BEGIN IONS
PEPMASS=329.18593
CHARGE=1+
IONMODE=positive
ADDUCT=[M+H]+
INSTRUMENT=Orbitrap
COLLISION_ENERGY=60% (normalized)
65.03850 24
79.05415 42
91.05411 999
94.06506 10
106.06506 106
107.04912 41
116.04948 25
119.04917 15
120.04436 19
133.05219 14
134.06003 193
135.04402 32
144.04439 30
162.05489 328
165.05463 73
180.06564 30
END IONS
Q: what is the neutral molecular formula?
C19H24N2O3
Determine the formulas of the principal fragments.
165.05463 C9H9O3+, 162.05489 C9H8NO2+, 134.06003 C8H8NO+, 106.06506 C7H8N+, 91.05411 C7H7+
Any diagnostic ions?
91.05411 = benzyl/tropylium
What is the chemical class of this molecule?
Benzene and substituted derivatives / Benzoic acids and derivatives
Identity:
labetalol
What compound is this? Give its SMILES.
C(Cc1ccccc1)C(C)NCC(O)c1ccc(O)c(C(N)=O)c1
